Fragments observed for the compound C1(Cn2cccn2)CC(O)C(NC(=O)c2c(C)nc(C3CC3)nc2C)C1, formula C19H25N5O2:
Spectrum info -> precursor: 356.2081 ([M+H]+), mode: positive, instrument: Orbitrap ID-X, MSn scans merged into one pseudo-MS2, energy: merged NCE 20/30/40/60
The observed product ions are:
strong (>30%): 147.0916 [C9H11N2+] 175.0867 [C10H11N2O+]
medium (5-30%): 67.0177 [C4H3O+] 69.0446 [C3H5N2+] 79.0541 [C6H7+] 80.0493 [C5H6N+] 106.0650 [C7H8N+] 108.0442 [C6H6NO+] 192.1132 [C10H14N3O+] 338.1977 [C19H24N5O+] 356.2077 [C19H26N5O2+]
weak (<5%): 95.0490 [C6H7O+]
